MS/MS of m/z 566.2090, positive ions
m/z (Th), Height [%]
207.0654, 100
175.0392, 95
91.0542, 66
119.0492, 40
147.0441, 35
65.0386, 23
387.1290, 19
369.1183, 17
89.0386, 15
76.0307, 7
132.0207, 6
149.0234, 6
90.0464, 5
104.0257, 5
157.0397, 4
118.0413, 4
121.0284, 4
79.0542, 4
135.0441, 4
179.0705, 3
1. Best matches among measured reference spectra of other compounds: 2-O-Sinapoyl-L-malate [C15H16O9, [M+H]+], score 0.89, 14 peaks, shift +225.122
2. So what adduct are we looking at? [M+NH4]+
3. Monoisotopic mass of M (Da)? 548.1741
4. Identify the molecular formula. C23H32O15
5. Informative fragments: 147.0441 = coumaroyl acylium, 91.0542 = benzyl/tropylium
6. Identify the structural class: Hydroxycinnamic acids and derivatives
7. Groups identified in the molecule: ester; phenol; alcohol; methoxy; glycoside; benzene ring
8. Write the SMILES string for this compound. COc1cc(C=CC(=O)OCC2OC(OC3(CO)OC(CO)C(O)C3O)C(O)C(O)C2O)cc(OC)c1O
9. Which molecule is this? Sibiricose A1
10. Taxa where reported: Polygala sibirica, Polygala arillata
11. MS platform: Orbitrap ID-X, MSn scans merged into one pseudo-MS2
12. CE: NCE 15/20/40/60 merged
